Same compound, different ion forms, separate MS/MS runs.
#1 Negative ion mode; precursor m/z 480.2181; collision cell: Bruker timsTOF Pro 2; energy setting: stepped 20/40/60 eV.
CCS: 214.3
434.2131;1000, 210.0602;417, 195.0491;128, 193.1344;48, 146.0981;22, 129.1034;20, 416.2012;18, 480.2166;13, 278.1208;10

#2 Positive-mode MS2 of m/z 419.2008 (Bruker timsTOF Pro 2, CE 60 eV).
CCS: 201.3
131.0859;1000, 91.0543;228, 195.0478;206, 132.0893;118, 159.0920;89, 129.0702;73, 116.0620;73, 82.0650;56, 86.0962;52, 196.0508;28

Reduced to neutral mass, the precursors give 435.2199 from 480.2181 as [M+HCOO]-, 435.2201 from 419.2008 as [M+H-NH3]+.
formula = C22H33N3O4S
fragments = from the [M+H-NH3]+ precursor, 195.0478 C10H11O2S+; 131.0859 C10H11+; 129.0702 C10H9+; 116.0620 C9H8+; 91.0543 C7H7+
smiles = CC(C)(C)C(NC(=O)C1CCN(S(=O)(=O)c2ccc3c(c2)CCCC3)CC1)C(N)=O
